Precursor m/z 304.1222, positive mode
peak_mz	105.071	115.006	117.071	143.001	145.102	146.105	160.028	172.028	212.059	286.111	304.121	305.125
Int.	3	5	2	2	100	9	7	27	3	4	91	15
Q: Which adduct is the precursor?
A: [M+H]+
Q: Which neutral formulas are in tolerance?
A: C9H20F2N3O4P (-3.4 ppm), C16H18ClN3O (+3.6 ppm), C10H20ClF2N3O3 (-4.0 ppm), C12H24Cl2FNO2 (-6.2 ppm), C14H22FNOS2 (+7.4 ppm); 34 CHNOPSFCl formulas within 10 ppm
Q: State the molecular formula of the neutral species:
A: C16H18ClN3O
Q: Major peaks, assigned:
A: 286.111 C16H17ClN3+; 212.059 C9H11ClN3O+; 172.028 C6H7ClN3O+; 160.028 C5H7ClN3O+; 145.102 C11H13+; 115.006 C4H4ClN2+
Q: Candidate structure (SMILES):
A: Cc1cccc(C2CCCN2C(=O)Cn2cc(Cl)cn2)c1
Q: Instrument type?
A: Bruker timsTOF Pro 2
Q: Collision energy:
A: 20 eV
Q: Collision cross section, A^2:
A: 169.8
